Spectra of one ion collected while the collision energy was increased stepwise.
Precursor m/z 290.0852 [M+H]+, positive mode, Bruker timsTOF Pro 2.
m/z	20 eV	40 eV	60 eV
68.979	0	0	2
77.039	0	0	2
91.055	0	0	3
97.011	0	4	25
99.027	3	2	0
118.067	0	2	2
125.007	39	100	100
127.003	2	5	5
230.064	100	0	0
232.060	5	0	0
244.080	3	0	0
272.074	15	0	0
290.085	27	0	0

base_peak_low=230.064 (C13H12NOS+); base_peak_high=125.007 (C6H5OS+)
Fragment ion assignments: 272.074 C15H14NO2S+, 230.064 C13H12NOS+, 125.007 C6H5OS+, 97.011 C5H5S+
Write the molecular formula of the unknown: C15H15NO3S
Enter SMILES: c1cc(CCC(=O)O)ccc1NC(=O)c1ccc(C)s1
